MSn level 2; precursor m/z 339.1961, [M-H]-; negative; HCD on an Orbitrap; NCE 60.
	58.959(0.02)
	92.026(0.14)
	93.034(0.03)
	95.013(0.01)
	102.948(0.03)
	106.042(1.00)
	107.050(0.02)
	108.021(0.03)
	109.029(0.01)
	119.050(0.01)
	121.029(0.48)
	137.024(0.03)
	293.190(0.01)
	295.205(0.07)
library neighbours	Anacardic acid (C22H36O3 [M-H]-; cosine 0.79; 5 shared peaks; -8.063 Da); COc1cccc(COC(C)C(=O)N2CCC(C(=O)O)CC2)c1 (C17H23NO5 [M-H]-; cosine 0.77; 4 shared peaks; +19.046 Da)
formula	C22H28O3
class	Stilbenes
smiles	CCCCCCCc1ccc(CCc2cccc(O)c2C(=O)O)cc1
